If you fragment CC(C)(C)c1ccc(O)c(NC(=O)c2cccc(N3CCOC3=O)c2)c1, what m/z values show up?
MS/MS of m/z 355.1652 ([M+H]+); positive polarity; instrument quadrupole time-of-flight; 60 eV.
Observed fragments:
65.039:4[C5H5+] 77.039:19[C6H5+] 78.034:2[C5H4N+] 79.054:21[C6H7+] 89.039:4[C7H5+] 90.034:7[C6H4N+] 90.047:3[C7H6+] 91.055:100 105.034:18[C7H5O+] 106.030:2[C6H4NO+] 106.066:53[C7H8N+] 107.013:6 116.050:18[C8H6N+] 117.058:52[C8H7N+] 119.050:3[C8H7O+] 132.044:2[C8H6NO+] 134.061:35[C8H8NO+] 162.056:53[C9H8NO2+] 190.051:34[C10H8NO3+]
Collision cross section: 191.4
